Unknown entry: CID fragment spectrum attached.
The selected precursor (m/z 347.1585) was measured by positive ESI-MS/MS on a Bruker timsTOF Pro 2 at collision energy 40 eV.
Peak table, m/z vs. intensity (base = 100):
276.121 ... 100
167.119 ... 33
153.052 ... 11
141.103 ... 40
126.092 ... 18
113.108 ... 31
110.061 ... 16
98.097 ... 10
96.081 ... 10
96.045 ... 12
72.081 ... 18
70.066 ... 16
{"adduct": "[M+H]+", "formula": "C16H21F3N2O3", "groups": "lactam, alcohol, tertiary amine, benzene ring, trifluoromethyl", "smiles": "c1ccc(OCC(O)CN(C)C2CCN(C)C2=O)c(C(F)(F)F)c1"}
